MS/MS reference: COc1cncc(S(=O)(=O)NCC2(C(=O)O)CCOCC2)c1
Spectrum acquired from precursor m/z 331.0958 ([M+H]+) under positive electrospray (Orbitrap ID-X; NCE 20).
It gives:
97.0643  0.18
113.0831  0.05
189.0325  0.05
201.0323  0.11
255.0794  0.30
285.0902  1.00
331.0955  0.44
